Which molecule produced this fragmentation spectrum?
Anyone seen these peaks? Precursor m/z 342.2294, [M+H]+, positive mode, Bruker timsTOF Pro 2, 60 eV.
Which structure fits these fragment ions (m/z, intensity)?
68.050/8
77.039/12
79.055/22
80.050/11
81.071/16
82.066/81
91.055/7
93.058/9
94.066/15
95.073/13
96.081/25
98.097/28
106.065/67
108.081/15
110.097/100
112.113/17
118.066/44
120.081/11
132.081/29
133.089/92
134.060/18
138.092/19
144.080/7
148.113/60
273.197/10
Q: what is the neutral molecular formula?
C19H27N5O
Substructure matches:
amide, tertiary amine, benzene ring, piperidine
Inferred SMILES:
CC(C)c1ccccc1NC(=O)CN1CCC(Cn2ccnn2)CC1
What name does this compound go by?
N-[2-(propan-2-yl)phenyl]-2-{4-[(1H-1,2,3-triazol-1-yl)methyl]piperidin-1-yl}acetamide
